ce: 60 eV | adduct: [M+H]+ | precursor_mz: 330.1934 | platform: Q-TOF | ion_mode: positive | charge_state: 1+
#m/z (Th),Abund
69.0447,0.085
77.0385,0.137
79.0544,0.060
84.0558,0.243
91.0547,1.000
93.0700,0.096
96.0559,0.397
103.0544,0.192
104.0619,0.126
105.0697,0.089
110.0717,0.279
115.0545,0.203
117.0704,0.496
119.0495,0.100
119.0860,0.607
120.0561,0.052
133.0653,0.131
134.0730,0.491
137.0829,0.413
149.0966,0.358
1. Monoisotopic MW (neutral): 329.1852
2. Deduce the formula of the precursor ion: C17H24N5O2+
3. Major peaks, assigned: 137.0829 C6H9N4+, 134.0730 C7H8N3+, 119.0860 C9H11+, 117.0704 C9H9+, 91.0547 C7H7+
4. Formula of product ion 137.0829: C6H9N4+
5. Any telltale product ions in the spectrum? 91.0547 = benzyl/tropylium, 77.0385 = phenyl
6. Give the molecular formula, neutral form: C17H23N5O2
7. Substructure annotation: amide; methoxy; secondary amine; benzene ring
8. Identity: N-[2-(2-methoxy-5-methylphenyl)ethyl]-3-methyl-5H,6H,7H,8H-[1,2,4]triazolo[4,3-a]pyrazine-6-carboxamide
9. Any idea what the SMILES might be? COc1ccc(C)cc1CCNC(=O)C1Cn2c(C)nnc2CN1
